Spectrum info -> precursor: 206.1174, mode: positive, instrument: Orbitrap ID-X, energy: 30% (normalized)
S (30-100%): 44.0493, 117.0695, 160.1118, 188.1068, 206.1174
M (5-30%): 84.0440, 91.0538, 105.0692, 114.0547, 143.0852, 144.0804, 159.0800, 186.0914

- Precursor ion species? [M+H]+
- Molecular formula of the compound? C12H15NO2
- What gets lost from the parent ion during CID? H2O (water) to 188.1068; CH2O2 (formic acid (or H2O + CO)) to 160.1118
- Proposed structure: O=C(O)C1CNCC(c2ccccc2)C1
- Identity: 5-phenylpiperidine-3-carboxylic acid
